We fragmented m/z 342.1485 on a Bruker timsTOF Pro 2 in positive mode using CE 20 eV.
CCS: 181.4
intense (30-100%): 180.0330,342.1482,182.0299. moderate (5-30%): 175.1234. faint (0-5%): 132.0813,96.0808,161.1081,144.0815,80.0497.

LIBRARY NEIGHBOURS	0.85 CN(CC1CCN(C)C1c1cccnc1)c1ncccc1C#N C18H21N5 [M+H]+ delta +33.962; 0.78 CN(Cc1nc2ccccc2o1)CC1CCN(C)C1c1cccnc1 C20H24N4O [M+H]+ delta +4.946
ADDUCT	[M+H]+
CANDIDATE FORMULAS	C15H23N3O4S (+0.9 ppm), C18H20ClN5 (+1.5 ppm), C11H22F2N5O3P (-4.7 ppm); 53 CHNOPSFCl formulas within 10 ppm
FORMULA	C18H20ClN5
FRAGMENTS	180.0330 C8H7ClN3+; 175.1234 C11H15N2+; 132.0813 C9H10N+; 96.0808 C6H10N+
RDBE	11
SMILES	CN(CC1CCN(C)C1c1cccnc1)c1ncc(C#N)cc1Cl
